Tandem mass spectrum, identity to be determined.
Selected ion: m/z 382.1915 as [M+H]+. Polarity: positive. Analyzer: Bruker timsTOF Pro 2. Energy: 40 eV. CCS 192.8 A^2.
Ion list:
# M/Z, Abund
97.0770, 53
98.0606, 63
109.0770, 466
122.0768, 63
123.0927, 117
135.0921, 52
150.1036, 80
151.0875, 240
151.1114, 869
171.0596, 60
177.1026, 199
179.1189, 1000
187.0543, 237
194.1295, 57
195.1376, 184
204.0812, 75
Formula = C17H27N5O3S
Smiles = CCn1cc(C2OCCCC2NS(=O)(=O)c2cn(CC(C)C)cn2)cn1
